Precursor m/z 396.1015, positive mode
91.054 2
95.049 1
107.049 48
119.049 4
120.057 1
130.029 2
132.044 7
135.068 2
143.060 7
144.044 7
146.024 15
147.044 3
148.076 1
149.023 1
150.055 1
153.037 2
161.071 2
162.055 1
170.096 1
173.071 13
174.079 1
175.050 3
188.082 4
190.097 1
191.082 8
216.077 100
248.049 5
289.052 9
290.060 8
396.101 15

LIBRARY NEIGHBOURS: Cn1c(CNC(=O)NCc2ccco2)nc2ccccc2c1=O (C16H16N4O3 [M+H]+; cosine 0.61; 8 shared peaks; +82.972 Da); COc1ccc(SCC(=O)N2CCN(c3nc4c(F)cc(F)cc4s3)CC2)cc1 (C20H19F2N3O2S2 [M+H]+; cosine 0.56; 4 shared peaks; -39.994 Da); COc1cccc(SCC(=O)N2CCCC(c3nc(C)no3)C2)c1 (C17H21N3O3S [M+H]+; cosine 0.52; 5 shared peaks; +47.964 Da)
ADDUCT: [M+H]+
NEUTRAL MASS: 395.0940
CANDIDATE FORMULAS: C10H22ClN3O11 (-0.2 ppm), C20H17N3O4S (+0.6 ppm), C15H15ClF5N5 (+1.5 ppm), C16H21F3NO3PS (+2.6 ppm), C13H19F6N3S2 (+4.5 ppm); 86 CHNOPSFCl formulas within 5 ppm
FORMULA: C20H17N3O4S
INSTRUMENT: Orbitrap ID-X
COLLISION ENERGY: merged NCE 20/30/45/60
